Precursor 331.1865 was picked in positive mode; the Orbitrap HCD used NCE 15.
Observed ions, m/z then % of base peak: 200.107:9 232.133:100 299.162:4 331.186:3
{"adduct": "[M+H]+", "neutral_mass": "330.1804", "formula": "C16H22N6O2", "fragments": "299.162 C15H19N6O+; 232.133 C14H18NO2+; 200.107 C13H14NO+", "groups": "methoxy; carbamate; benzene ring", "smiles": "COC(=O)N1CCCC(Nc2nnn(C)n2)c2cc(C)cc(C)c21"}
